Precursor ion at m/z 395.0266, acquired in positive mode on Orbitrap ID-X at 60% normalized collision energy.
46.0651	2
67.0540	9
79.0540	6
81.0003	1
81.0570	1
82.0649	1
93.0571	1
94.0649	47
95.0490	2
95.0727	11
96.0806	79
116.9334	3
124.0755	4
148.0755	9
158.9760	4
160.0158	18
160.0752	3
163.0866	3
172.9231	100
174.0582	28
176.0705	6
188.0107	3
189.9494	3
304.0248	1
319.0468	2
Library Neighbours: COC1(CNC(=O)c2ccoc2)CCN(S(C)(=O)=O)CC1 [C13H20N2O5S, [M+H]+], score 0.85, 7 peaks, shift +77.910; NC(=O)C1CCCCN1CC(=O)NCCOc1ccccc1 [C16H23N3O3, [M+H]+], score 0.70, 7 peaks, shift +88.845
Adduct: [M+H]+
Formula: C13H19BrN2O5S
Precursor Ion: C13H20BrN2O5S+
Fragments: 174.0582 C7H12NO2S+, 172.9231 C5H2BrO2+, 160.0158 C9H4O3+, 148.0755 C9H10NO+, 96.0806 C6H10N+, 95.0727 C6H9N+, 94.0649 C6H8N+, 67.0540 C5H7+
Rdbe: 5
Smiles: COC1(CNC(=O)c2ccc(Br)o2)CCN(S(C)(=O)=O)CC1
